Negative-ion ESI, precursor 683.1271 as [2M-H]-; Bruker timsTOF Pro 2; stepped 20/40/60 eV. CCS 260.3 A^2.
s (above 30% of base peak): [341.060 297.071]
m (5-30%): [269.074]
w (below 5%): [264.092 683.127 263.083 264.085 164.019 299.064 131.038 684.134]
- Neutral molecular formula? C17H14N2O4S
- Which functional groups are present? carboxylic acid; amide; lactam; thioether; benzene ring
- SMILES: O=C1CSc2ccc(C(=O)NCc3cccc(C(=O)O)c3)cc2N1
